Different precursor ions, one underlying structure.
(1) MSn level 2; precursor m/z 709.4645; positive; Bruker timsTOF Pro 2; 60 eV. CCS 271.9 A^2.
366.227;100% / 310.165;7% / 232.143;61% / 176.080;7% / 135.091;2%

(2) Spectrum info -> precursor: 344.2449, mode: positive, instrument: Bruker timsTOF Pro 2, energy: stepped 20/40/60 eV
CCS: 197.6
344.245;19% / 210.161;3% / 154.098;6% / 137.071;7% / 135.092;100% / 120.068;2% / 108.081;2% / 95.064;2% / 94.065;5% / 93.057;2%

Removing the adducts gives 343.2376 from 709.4645 as [2M+Na]+, 343.2376 from 344.2449 as [M+H]+.
- Formula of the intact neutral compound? C19H29N5O
- Peak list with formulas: from the [M+H]+ precursor, 154.098 C7H12N3O+; 137.071 C7H9N2O+; 135.092 C8H11N2+; 94.065 C6H8N+
- SMILES: CC(C)c1cc(C(=O)NC2CCCc3c2cnn3C)nn1C(C)(C)C
